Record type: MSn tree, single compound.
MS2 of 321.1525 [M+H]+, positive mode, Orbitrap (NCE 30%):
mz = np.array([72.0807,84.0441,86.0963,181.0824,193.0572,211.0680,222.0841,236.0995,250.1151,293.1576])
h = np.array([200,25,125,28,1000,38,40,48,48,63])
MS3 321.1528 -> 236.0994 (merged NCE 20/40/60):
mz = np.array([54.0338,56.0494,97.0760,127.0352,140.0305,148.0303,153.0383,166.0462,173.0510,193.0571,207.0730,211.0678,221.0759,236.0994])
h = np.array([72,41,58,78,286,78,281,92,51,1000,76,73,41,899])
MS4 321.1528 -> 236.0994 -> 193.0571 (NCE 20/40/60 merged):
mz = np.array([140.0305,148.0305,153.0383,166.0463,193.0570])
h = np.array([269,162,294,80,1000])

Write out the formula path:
C16H19F2N4O+ -(C4H7NO)-> C12H12F2N3+ -(C2H5N)-> C10H7F2N2+
Formula	C16H18F2N4O
Smiles	CC1CN(Cc2ccn(-c3c(F)cccc3F)n2)CC(=O)N1C
